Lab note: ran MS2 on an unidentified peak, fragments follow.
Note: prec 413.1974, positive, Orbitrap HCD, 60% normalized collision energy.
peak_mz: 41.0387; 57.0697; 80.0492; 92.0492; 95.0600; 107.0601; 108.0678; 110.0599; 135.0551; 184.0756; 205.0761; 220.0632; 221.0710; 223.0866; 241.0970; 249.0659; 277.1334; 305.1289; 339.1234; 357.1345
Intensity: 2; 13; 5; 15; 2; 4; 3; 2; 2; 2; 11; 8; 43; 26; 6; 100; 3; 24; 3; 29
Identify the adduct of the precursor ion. [M+H]+. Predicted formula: C25H24N4O2. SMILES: c1(-c2ccc(C(=O)NCc3ccncc3)cc2)nc2ccccc2n(CC(C)C)c1=O. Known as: 4-[4-(2-METHYLPROPYL)-3-OXO-3,4-DIHYDROQUINOXALIN-2-YL]-N-[(PYRIDIN-4-YL)METHYL]BENZAMIDE.
